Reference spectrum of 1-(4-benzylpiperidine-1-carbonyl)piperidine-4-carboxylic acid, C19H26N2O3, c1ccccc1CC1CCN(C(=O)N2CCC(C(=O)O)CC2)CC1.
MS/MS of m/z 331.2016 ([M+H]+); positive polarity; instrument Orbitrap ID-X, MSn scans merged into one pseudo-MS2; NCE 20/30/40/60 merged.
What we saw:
65.038:11 67.054:13 91.054:97 112.076:22 117.070:23 156.066:12 202.123:100 331.202:12
